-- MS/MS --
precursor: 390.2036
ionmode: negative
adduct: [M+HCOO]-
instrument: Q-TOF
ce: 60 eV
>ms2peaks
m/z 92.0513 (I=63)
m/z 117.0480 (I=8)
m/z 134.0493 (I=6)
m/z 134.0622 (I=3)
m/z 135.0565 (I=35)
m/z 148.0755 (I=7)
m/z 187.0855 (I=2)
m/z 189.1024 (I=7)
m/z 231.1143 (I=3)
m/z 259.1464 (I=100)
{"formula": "C19H27N3O3", "fragments": "259.1464 C15H19N2O2-; 135.0565 C7H7N2O-; 134.0493 C7H6N2O-; 117.0480 C7H5N2-; 92.0513 C6H6N-", "smiles": "CC(C)NC(=O)Nc1cccc(C(=O)NC2(C)CCOC2C2CC2)c1"}
